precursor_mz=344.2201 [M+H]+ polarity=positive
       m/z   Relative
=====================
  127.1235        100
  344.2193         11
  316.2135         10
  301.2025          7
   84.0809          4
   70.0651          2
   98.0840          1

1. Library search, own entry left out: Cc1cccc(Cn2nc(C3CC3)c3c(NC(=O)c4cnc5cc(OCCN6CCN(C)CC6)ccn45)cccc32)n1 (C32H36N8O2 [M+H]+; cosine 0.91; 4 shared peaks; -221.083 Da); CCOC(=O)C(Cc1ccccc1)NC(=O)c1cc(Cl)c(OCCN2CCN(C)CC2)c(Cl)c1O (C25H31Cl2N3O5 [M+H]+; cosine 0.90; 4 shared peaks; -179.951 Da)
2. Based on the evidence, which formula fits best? C17H25N7O
3. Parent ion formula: C17H26N7O+
4. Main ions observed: 127.1235 C7H15N2+; 84.0809 C5H10N+
5. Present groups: amide; tertiary amine; benzene ring; piperazine
6. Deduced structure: Cc1ccc(NC(=O)C(C)N2CCN(C)CC2)cc1-n1nnnc1C
7. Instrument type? Bruker timsTOF Pro 2
8. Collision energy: 20 eV
9. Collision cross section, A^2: 183.0
